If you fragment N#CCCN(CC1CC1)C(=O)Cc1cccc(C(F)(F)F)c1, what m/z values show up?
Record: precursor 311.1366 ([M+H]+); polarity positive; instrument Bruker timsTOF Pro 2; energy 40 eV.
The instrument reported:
71.061:3[C3H7N2+] 80.049:3[C5H6N+] 83.061:5[C4H7N2+] 84.081:10[C5H10N+] 91.055:4[C7H7+] 96.081:14[C6H10N+] 108.082:17 109.045:6 125.109:8[C7H13N2+] 140.044:5 141.050:4[C8H7F2+] 159.042:100[C8H6F3+] 167.031:16[C9H5F2O+] 180.061:4 184.057:19[C9H8F2NO+]
